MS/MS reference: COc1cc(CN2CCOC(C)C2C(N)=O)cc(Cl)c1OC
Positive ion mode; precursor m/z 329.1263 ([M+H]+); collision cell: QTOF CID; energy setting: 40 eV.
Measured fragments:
STRONG (> 30 %): m/z 185.0372
MEDIUM (5–30 %): m/z 77.0391 141.0109
WEAK (≤ 5 %): m/z 79.0547 107.0498 120.0212 135.0447 170.0135
CCS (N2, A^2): 176.7
